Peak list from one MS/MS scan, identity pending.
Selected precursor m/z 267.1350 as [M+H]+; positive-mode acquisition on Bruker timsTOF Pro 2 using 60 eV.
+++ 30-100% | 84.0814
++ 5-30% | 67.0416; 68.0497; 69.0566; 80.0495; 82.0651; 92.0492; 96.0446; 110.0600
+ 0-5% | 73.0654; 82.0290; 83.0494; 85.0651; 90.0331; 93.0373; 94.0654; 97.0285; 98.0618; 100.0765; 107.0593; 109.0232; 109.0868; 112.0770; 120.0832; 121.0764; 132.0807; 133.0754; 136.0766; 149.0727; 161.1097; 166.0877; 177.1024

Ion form [M+H]+; neutral M computed as 267.1350 - 1.0073 = 266.1277.
A 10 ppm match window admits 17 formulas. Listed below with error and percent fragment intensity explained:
C14H14N6 -1.0 ppm, 90%
C13H18N2O4 +4.0 ppm, 95%
C11H15FN6O -5.3 ppm, 92%
Rather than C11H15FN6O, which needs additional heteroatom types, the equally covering C13H18N2O4 is selected (+4.0 ppm, RDBE 6).
The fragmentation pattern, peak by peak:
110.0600 C6H8NO+, loss of C7H11NO3
96.0446 C5H6NO+, loss of C8H13NO3
92.0492 C6H6N+, loss of C7H13NO4
84.0814 C5H10N+, loss of C8H9NO4
82.0651 C5H8N+, loss of C8H11NO4
69.0566 C4H7N+, loss of C9H12NO4
68.0497 C4H6N+, loss of C9H13NO4
Matched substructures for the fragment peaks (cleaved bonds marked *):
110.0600 *Cc1c(C)noc1C
96.0446 *c1c(C)noc1C
84.0814 *N1CCC(*)(C)C1
82.0651 *N1CCC(*)(C)C1
Assigned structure Cc1noc(C)c1CC(=O)N1CCC(C)(C(=O)O)C1; molecular formula C13H18N2O4.
